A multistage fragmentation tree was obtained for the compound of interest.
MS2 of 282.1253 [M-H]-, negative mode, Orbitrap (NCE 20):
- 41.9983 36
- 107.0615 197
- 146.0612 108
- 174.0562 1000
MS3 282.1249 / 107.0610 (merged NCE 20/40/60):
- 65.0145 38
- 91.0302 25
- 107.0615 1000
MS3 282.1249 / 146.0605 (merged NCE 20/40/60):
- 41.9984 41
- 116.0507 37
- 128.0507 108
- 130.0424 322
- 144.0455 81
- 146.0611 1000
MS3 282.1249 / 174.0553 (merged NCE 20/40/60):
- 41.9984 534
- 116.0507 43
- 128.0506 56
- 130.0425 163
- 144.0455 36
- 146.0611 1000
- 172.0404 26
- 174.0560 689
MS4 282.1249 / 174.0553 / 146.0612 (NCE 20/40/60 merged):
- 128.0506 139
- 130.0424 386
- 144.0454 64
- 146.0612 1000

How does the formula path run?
C16H16N3O2-, minus C10H9NO2 gives C6H7N2-
C16H16N3O2-, minus C7H8N2O gives C9H8NO-
C16H16N3O2-, minus C6H8N2 gives C10H8NO2-, minus CO gives C9H8NO-
- Proposed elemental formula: C16H17N3O2
- Which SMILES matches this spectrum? Cc1cnccc1NC(=O)NC1c2ccccc2CC1O
